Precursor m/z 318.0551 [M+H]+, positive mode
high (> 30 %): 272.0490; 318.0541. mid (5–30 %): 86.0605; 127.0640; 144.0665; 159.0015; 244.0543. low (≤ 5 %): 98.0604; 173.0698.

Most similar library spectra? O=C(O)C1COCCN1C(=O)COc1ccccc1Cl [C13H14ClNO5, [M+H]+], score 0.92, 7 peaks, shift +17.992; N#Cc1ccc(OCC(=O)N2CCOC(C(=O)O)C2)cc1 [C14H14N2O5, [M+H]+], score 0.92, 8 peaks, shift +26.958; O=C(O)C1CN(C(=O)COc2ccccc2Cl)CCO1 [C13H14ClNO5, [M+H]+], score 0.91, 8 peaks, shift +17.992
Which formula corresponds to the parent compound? C13H13ClFNO5
Which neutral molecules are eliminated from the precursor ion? CH2O2 (formic acid (or H2O + CO)) to 272.0490
How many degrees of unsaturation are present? 7
Assigned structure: C(=O)(O)C1CN(C(=O)COc2ccc(F)c(Cl)c2)CCO1
Which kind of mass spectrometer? Bruker timsTOF Pro 2
Collision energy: 20 eV
